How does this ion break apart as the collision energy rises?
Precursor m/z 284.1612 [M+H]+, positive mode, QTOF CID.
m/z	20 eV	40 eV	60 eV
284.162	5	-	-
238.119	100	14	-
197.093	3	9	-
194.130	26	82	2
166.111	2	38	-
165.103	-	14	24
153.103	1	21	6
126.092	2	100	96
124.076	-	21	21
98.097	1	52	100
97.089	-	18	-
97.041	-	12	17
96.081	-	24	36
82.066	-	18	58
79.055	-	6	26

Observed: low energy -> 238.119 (C11H16N3O3+) base peak; high energy -> 98.097 (C6H12N+) base peak.
{"fragments": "238.119 C11H16N3O3+; 194.130 C10H16N3O+; 126.092 C7H12NO+; 124.076 C7H10NO+; 98.097 C6H12N+; 97.089 C6H11N+; 97.041 C4H5N2O+; 96.081 C6H10N+", "formula": "C13H21N3O4", "smiles": "O=c1oc(C)nn1CC(=O)N1CCCCC1COCC"}
